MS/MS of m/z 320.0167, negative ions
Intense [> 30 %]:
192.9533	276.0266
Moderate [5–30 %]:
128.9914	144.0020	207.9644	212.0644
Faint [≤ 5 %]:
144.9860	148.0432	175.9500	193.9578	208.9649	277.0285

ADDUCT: [M-H]-
CANDIDATE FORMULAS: C12H13ClFNO4S (+0.6 ppm), C12H6F2N5O2P (+3.9 ppm), C14H12NO4PS (+4.7 ppm), C13H5F6NO2 (+4.8 ppm), C7H13F2N3O5S2 (-7.8 ppm); 85 CHNOPSFCl formulas within 10 ppm
FORMULA: C12H13ClFNO4S
PRECURSOR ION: C12H12ClFNO4S-
FRAGMENTS: 276.0266 C11H12ClFNO2S-; 207.9644 C6H4ClFNO2S-; 192.9533 C6H3ClFO2S-; 148.0432 C5H10NO2S-; 128.9914 C6H3ClF-
NEUTRAL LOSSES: CO2 (carbon dioxide) to 276.0266
GROUPS: carboxylic acid, sulfonamide, benzene ring, piperidine, aryl fluoride, aryl chloride
SMILES: C(=O)(O)C1CCCN(S(=O)(=O)c2cc(F)cc(Cl)c2)C1
NAME: (3S)-1-(3-chloro-5-fluorobenzenesulfonyl)piperidine-3-carboxylic acid
INSTRUMENT: Bruker timsTOF Pro 2
COLLISION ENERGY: 40 eV
CCS: 175.1
